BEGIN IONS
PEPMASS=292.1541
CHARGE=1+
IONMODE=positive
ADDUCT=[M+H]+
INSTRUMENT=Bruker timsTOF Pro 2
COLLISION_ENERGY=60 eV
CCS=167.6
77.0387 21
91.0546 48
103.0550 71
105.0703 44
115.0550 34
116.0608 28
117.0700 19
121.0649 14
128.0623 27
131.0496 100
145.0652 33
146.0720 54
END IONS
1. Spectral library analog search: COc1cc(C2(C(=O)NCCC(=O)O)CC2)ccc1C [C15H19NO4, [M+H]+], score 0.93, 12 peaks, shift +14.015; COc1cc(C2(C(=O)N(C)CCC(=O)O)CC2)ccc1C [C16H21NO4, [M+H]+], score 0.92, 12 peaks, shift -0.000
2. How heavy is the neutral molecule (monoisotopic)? 291.1471
3. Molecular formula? C16H21NO4
4. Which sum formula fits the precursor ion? C16H22NO4+
5. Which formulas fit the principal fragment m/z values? 146.0720 C10H10O+; 145.0652 C10H9O+; 131.0496 C9H7O+; 116.0608 C9H8+; 115.0550 C9H7+; 105.0703 C8H9+; 103.0550 C8H7+; 91.0546 C7H7+
6. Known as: 2-{1-[1-(3-methoxy-4-methylphenyl)cyclopropyl]-N-methylformamido}propanoic acid
7. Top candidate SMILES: COc1cc(C2(C(=O)N(C)C(C)C(=O)O)CC2)ccc1C
